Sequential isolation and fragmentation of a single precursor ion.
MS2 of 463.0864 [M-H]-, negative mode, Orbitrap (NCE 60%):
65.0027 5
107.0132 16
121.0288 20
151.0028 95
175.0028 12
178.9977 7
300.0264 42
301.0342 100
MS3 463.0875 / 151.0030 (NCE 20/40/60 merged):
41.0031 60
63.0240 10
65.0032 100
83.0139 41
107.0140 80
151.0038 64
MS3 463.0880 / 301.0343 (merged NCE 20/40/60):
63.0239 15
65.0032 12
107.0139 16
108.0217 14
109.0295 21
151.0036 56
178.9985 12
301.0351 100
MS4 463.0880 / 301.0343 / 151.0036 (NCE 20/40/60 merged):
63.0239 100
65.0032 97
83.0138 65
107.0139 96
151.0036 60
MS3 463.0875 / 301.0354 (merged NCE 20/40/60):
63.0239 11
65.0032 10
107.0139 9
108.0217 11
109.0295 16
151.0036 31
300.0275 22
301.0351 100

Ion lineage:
C21H19O12-, minus C6H10O5 gives C15H9O7-
C21H19O12-, minus C6H10O5 gives C15H9O7-
Deduce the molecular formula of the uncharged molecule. C21H20O12. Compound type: Flavonoids. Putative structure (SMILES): O=c1c(O)c(-c2ccc(O)c(O)c2)oc2cc(OC3OC(CO)C(O)C(O)C3O)cc(O)c12. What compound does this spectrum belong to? Quercimeritrin. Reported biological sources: Salix purpurea, Salix pentandroides, Salix caprea, Punica granatum, among others.
